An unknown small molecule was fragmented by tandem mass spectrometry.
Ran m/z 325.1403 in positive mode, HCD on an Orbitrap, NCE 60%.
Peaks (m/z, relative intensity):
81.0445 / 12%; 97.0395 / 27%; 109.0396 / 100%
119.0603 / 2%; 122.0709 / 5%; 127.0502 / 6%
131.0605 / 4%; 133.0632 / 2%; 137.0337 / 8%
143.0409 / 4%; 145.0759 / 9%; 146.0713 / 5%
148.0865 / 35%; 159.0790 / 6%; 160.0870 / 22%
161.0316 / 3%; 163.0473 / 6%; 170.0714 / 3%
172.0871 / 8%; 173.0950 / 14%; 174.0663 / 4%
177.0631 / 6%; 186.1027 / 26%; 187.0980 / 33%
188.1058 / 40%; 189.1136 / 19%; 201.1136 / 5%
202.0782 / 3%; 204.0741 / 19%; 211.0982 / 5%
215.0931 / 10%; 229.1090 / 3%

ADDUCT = [M+H]+
FORMULA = C16H16N6O2
SMILES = Cn1cc(-c2cc(CNC(=O)Cn3ncccc3=O)ccn2)cn1
